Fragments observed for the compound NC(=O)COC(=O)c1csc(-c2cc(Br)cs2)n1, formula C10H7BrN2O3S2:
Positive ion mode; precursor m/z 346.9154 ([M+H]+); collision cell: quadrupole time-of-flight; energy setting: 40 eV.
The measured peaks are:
STRONG [above 30% of base peak]: m/z 199.916 271.883 [C8H3BrNOS2+] 273.881
MEDIUM [5-30%]: m/z 243.887 [C7H3BrNS2+] 243.894 272.880
WEAK [below 5%]: m/z 164.967 164.973 218.876
